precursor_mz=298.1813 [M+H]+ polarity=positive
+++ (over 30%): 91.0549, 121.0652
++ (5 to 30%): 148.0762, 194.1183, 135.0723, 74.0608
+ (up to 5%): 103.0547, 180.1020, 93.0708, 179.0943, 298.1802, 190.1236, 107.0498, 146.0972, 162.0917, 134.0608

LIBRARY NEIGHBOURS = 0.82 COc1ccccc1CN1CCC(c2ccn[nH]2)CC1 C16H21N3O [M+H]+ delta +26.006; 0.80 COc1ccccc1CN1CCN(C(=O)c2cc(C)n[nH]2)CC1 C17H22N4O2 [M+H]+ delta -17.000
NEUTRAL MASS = 297.1729
FORMULA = C19H23NO2
FRAGMENTS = 148.0762 C9H10NO+; 121.0652 C8H9O+; 91.0549 C7H7+
SMILES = Oc1cccc(C2CN(CCCc3ccccc3)CCO2)c1
INSTRUMENT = Bruker timsTOF Pro 2
COLLISION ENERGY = 40 eV
CCS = 171.8
